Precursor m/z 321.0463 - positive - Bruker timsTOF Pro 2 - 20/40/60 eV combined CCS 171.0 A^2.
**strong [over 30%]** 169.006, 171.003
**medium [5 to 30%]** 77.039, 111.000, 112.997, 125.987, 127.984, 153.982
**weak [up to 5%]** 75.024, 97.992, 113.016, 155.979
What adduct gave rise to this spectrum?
[M+H]+
From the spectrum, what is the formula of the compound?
C15H13ClN2O2S
Precursor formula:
C15H14ClN2O2S+
Label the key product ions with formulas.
153.982 C7H3ClO2+, 125.987 C6H3ClO+, 111.000 C6H4Cl+, 77.039 C6H5+
IHD?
10
Top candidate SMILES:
C(=O)(Nc1sc(C)c(C)c1C#N)c1cc(Cl)ccc1OC
Library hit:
5-chloro-N-(3-cyano-4,5-dimethylthiophen-2-yl)-2-methoxybenzamide
